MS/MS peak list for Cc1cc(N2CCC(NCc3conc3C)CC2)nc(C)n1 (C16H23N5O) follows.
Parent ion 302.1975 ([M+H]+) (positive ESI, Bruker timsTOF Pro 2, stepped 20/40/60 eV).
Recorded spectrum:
302.198 100
136.088 50
190.134 15
150.103 12
162.103 10
107.061 9
108.068 8
109.076 6
219.161 5
205.145 4
148.088 4
124.088 3
149.097 3
178.134 3
177.115 3
207.161 2
